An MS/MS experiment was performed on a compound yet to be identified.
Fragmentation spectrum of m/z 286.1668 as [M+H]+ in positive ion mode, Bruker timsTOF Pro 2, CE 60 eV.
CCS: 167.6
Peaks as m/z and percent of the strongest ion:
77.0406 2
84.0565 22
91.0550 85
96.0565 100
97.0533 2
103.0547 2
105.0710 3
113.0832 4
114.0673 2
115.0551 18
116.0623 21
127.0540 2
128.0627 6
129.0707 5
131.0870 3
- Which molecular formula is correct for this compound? C15H19N5O
- Which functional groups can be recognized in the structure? urea, benzene ring
- Any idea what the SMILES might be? Cc1n[nH]c(CNC(=O)NCC2CC2c2ccccc2)n1
